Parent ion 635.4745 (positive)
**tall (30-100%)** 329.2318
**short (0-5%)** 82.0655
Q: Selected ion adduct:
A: [2M+Na]+
Q: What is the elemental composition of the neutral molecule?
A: C17H30N4O
Q: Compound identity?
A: 1-(4-tert-butylazepan-1-yl)-5-(1H-1,2,3-triazol-4-yl)pentan-1-one
Q: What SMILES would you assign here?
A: CC(C)(C)C1CCCN(C(=O)CCCCc2c[nH]nn2)CC1
Q: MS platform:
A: Bruker timsTOF Pro 2
Q: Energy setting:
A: 60 eV
Q: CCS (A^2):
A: 256.2
